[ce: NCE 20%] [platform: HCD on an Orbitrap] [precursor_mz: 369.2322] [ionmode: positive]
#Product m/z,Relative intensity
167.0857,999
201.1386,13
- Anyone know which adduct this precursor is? [M+H]+
- Give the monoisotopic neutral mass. 368.2252
- Deduce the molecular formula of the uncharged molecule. C26H28N2
- Deduced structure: C(=Cc1ccccc1)CN1CCN(C(c2ccccc2)c2ccccc2)CC1
- Common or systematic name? cinnarizine
